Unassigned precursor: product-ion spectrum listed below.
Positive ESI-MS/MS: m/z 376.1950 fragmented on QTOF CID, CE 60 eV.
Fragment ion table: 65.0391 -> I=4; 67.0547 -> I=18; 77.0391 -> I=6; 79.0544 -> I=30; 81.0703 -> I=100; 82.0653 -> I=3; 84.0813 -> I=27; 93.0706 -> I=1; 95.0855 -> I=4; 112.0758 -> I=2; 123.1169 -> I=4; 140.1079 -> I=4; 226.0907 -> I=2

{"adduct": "[M+H]+", "neutral_mass": "375.1868", "fragments": "84.0813 C5H10N+, 81.0703 C6H9+, 79.0544 C6H7+", "diagnostic_ions": "84.0813 = tetrahydropyridinium (piperidine type), 77.0391 = phenyl", "formula": "C21H29NO3S", "groups": "amide; benzene ring; piperidine", "smiles": "c1ccc(S(=O)(=O)C2CCN(C(=O)C3CCC4(CCC4)CC3)CC2)cc1"}
